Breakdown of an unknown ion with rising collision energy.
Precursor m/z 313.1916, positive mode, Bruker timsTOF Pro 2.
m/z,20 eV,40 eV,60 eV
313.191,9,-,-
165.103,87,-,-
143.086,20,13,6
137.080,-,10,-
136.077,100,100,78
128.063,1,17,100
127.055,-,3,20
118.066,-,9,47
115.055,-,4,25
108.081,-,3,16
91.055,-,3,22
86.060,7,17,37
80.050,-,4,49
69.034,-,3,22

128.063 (C10H8+) becomes the base peak at high energy, while 136.077 (C8H10NO+) holds that role at low energy.
ADDUCT	[M+H]+
FRAGMENTS	165.103 C9H13N2O+, 143.086 C11H11+, 136.077 C8H10NO+, 128.063 C10H8+, 127.055 C10H7+, 118.066 C8H8N+, 115.055 C9H7+, 108.081 C7H10N+
FORMULA	C19H24N2O2
SMILES	c1cccn1CCCC(=O)NCC1CCOC1c1ccccc1
